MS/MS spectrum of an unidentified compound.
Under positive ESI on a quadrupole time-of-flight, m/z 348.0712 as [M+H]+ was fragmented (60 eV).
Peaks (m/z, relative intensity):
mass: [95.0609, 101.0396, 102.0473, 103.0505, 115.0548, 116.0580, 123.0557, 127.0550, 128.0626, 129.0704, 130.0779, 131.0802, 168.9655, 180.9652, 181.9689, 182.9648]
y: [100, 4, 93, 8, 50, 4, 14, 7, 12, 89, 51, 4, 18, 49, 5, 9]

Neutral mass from [M+H]+: 348.0712 - 1.0073 = 347.0639 Da.
Elemental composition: C16H18BrN3O, +1.7 ppm, RDBE 9.
Working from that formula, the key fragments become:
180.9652 C8H6Br+, loss of C8H13N3O
168.9655 C7H6Br+, loss of C9H13N3O
130.0779 C10H10+, loss of C6H9BrN3O
129.0704 C10H9+, loss of C6H10BrN3O
128.0626 C10H8+, loss of C6H11BrN3O
127.0550 C10H7+, loss of C6H12BrN3O
123.0557 C6H7N2O+, loss of C10H12BrN
95.0609 C5H7N2+, loss of C11H12BrNO
Formula C16H18BrN3O - structure C1CCC1(NC(=O)Cc1cc(C)[nH]n1)c1ccc(Br)cc1.
